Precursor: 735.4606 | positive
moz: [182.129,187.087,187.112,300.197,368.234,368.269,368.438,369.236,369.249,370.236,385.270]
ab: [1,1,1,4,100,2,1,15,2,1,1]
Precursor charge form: [2M+H]+
Monoisotopic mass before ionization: 367.2260
Molecular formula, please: C22H29N3O2
Can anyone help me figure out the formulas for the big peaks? 368.234 C22H30N3O2+; 300.197 C19H26NO2+
Proposed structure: O=C(CCCc1ccc(C2CC2)cc1)NC1CC(Cn2ccnc2)CC1O
MS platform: Bruker timsTOF Pro 2
Energy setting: 20/40/60 eV combined
CCS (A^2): 270.3
